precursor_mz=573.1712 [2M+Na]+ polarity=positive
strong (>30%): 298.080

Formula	C13H13N3O4
Fragments	298.080 C13H13N3NaO4+
Instrument	Bruker timsTOF Pro 2
Collision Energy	20 eV
Ccs	232.5
